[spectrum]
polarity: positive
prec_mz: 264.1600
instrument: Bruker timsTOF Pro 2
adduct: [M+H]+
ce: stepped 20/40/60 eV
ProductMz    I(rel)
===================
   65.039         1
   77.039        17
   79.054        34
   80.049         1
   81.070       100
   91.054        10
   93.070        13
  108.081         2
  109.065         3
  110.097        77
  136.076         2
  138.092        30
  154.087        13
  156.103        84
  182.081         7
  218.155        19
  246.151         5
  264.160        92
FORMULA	C15H21NO3
SMILES	O=C(C1CC2CC2C1)N1CC2CCCC2(C(=O)O)C1
NAME	(3aRS,6aRS)-2-[(1R,3r,5S)-bicyclo[3.1.0]hexane-3-carbonyl]-octahydrocyclopenta[c]pyrrole-3a-carboxylic acid
